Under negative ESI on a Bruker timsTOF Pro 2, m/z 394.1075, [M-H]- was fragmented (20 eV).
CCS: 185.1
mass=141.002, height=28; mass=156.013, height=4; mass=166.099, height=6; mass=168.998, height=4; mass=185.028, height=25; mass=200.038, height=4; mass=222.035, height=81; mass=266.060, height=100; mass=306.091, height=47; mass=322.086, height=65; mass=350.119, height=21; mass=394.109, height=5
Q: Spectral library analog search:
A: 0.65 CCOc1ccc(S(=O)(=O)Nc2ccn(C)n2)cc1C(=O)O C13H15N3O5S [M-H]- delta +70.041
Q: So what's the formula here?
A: C17H21N3O6S
Q: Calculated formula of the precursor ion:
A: C17H20N3O6S-
Q: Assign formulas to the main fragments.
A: 322.086 C14H16N3O4S-; 306.091 C14H16N3O3S-; 266.060 C11H12N3O3S-
Q: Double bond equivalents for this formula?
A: 9
Q: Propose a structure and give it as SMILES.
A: CCOc1ccc(S(=O)(=O)Nc2ccn(C3CCOCC3)n2)cc1C(=O)O
